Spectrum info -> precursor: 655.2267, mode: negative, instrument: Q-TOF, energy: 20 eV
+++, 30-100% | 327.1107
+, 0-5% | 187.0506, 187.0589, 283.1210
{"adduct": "[2M-H]-", "formula": "C16H16N4O4", "fragments": "283.1210 C15H15N4O2-; 187.0506 C10H7N2O2-", "smiles": "N1(C)CC(NC(=O)c2cc(C(=O)O)nn2-c2ccccc2)CC1=O", "name": "5-[(1-methyl-5-oxopyrrolidin-3-yl)carbamoyl]-1-phenyl-1H-pyrazole-3-carboxylic acid"}
